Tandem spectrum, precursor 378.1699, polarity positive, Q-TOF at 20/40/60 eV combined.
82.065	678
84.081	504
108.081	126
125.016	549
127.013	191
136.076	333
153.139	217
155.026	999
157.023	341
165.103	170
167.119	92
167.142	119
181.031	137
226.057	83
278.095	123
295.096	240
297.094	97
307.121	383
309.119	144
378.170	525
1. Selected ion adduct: [M+H]+
2. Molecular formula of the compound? C18H24ClN5O2
3. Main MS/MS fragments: 295.096 C13H16ClN4O2+; 155.026 C8H8ClO+; 136.076 C8H10NO+; 125.016 C7H6Cl+; 84.081 C5H10N+; 82.065 C5H8N+
4. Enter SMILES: COc1ccc(Cl)cc1CN(C)C(=O)c1nnn(C2CCNCC2)c1C
